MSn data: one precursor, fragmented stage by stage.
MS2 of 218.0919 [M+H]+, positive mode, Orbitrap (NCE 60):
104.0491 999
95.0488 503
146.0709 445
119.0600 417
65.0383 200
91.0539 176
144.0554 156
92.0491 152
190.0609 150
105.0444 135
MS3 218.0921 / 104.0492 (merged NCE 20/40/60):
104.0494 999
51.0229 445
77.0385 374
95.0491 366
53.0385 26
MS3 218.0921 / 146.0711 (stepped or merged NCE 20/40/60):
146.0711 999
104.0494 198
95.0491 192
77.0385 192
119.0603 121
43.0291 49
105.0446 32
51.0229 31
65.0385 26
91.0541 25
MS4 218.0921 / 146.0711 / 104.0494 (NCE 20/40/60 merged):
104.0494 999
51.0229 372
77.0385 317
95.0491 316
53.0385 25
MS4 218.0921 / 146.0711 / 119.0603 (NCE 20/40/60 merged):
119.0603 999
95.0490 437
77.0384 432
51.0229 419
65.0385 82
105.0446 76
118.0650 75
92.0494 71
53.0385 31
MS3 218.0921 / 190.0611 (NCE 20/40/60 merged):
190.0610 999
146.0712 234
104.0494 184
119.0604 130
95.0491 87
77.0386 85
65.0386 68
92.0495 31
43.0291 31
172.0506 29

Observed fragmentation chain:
C11H12N3O2+, minus C3H4O2 gives C8H8N3+, minus CH2N2 gives C7H6N+
C11H12N3O2+, minus C3H4O2 gives C8H8N3+, minus CHN gives C7H7N2+
C11H12N3O2+, minus C2H4 gives C9H8N3O2+
{"formula": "C11H11N3O2", "smiles": "CCn1cnnc1-c1ccc(C(=O)O)cc1"}
